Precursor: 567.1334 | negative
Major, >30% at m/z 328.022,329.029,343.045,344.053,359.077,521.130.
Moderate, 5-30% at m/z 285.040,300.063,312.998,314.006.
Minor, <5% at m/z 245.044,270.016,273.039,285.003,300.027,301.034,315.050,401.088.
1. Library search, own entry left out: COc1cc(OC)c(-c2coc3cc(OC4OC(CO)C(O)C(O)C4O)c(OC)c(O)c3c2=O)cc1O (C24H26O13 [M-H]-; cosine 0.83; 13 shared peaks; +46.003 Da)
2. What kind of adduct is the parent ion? [M+HCOO]-
3. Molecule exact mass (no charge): 522.1373
4. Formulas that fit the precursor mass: C13H28ClFN10O5S2 (-1.2 ppm), C19H26ClF3N8S2 (-2.0 ppm), C24H26O13 (-4.1 ppm), C15H28FN4O13P (-4.3 ppm); 288 CHNOPSFCl formulas within 5 ppm
5. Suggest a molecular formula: C24H26O13
6. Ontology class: Phenylpropanoids and polyketides > Isoflavonoids
7. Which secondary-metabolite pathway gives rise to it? Shikimates and Phenylpropanoids; Isoflavonoids; Isoflavones
8. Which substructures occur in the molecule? phenol; alcohol; methoxy; glycoside; benzene ring
9. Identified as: Iridin
10. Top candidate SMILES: COc1cc(-c2coc3cc(OC4OC(CO)C(O)C(O)C4O)c(OC)c(O)c3c2=O)cc(O)c1OC
11. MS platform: Orbitrap ID-X
12. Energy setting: stepped or merged NCE 15/20/60
